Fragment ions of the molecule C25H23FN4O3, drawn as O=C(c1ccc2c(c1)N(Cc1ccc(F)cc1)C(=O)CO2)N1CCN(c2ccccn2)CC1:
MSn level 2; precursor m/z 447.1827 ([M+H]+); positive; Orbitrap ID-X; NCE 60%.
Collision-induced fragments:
284.0716	91	C16H11FNO3+
256.0765	3	C15H11FNO2+
148.0386	9	C8H6NO2+
147.0308	2
121.0441	2
109.0442	100	C7H6F+
